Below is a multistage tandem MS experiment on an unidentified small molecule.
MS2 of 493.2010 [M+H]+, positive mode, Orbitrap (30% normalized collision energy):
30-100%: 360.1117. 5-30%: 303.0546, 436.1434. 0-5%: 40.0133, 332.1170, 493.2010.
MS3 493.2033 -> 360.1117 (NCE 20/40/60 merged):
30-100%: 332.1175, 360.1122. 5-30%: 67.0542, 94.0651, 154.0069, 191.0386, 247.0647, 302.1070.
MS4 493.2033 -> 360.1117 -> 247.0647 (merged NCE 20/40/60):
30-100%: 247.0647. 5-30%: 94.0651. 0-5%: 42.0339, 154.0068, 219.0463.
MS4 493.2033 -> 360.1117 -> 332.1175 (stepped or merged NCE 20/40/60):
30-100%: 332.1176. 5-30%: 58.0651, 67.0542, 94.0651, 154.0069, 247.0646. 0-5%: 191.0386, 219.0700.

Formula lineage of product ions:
C25H29N6O3S+ -(C9H11N)-> C16H18N5O3S+ -(C5H7NO2)-> C11H11N4OS+
C25H29N6O3S+ -(C9H11N)-> C16H18N5O3S+ -(CO)-> C15H18N5O2S+
Q: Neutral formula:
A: C25H28N6O3S
Q: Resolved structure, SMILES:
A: O=C(NC1CC1)C1CCCN(c2nc3ncn(CC(=O)N4CCc5ccccc5C4)c(=O)c3s2)C1
